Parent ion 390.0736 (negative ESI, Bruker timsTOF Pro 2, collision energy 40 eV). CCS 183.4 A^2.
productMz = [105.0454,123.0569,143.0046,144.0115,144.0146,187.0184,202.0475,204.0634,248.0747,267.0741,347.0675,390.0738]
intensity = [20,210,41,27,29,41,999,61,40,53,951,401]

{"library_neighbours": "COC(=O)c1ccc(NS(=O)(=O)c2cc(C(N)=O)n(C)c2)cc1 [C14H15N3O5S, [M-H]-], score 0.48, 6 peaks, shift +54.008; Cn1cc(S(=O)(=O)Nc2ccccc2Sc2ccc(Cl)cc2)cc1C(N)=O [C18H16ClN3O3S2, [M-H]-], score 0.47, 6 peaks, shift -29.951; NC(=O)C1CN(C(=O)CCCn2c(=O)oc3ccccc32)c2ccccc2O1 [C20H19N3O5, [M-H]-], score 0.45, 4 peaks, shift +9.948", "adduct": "[M-H]-", "neutral_mass": "391.0802", "formula": "C18H15F2N3O3S", "neutral_losses": "CHNO (isocyanic acid) to 347.0675", "smiles": "Cn1cc(S(=O)(=O)Nc2ccc(F)cc2-c2ccc(F)cc2)cc1C(N)=O"}
